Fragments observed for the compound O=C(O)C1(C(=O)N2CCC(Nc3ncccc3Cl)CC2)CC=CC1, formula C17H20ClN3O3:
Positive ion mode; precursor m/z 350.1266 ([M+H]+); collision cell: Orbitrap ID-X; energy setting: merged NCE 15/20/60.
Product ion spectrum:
Weak (0-5%): [42.034,44.049,65.038,93.033,288.126]
Medium (5-30%): [55.054,56.049,129.021,167.037,178.123,181.053]
Strong (30-100%): [67.054,84.081,212.095,306.137]
